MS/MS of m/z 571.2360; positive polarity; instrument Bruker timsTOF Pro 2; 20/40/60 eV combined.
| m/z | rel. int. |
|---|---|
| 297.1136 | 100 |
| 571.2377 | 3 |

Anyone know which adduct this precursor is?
[2M+Na]+
Give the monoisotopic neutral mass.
274.1230
What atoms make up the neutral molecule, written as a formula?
C14H15FN4O
The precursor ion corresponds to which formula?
C28H30F2N8NaO2+
IHD?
9
